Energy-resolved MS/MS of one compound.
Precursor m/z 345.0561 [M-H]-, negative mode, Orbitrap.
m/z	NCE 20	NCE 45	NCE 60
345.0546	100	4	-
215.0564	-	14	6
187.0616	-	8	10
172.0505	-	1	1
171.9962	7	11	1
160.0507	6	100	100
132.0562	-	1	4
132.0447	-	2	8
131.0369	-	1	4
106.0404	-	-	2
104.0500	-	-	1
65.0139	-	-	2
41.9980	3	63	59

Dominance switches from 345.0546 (C16H11ClFN4O2-) to 160.0507 (C8H6N3O-) across the collision energy range.
formula: C16H12ClFN4O2
smiles: c1(=O)c2c(nc3cc[nH]n13)CCN(C(=O)c1cc(F)ccc1Cl)C2
name: 7-(2-chloro-5-fluorobenzoyl)-5,6,7,8-tetrahydropyrazolo[1,5-a]pyrido[4,3-d]pyrimidin-9(1H)-one
